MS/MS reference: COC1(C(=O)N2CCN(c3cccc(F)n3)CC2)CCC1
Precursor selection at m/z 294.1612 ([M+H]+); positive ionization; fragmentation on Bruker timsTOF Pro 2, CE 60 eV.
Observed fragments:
[76.021 -> I=6 | 85.066 -> I=43 | 93.045 -> I=3 | 96.025 -> I=100 | 123.036 -> I=3 | 137.052 -> I=10 | 139.068 -> I=15 | 143.061 -> I=4 | 149.052 -> I=9 | 151.065 -> I=6 | 165.083 -> I=12 | 166.079 -> I=5]
Ion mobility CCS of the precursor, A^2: 163.0
